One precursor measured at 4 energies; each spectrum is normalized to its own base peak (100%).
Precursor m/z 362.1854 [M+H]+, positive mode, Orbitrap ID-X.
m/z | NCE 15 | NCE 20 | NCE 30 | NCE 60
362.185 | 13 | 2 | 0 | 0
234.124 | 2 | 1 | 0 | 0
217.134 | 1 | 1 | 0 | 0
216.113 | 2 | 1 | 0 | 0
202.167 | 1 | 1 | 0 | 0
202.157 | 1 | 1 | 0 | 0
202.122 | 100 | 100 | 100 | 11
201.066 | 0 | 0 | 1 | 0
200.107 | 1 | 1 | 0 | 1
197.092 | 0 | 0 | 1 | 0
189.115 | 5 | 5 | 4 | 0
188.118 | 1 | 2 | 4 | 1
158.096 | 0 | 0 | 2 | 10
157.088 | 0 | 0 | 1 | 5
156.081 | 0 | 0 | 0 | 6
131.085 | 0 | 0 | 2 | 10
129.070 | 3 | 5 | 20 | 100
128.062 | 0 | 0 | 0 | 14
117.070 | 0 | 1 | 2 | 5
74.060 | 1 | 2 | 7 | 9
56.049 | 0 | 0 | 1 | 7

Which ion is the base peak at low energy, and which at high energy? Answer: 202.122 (C13H16NO+) and 129.070 (C10H9+), respectively.
Fragments: 202.122 C13H16NO+, 158.096 C11H12N+, 129.070 C10H9+, 128.062 C10H8+
Formula: C22H23N3O2
Name: 4'-{[3-(2-methylphenyl)-1,2,4-oxadiazol-5-yl]methyl}-2,3-dihydrospiro[indene-1,2'-morpholine]
Smiles: Cc1ccccc1-c1noc(CN2CCOC3(CCc4ccccc43)C2)n1
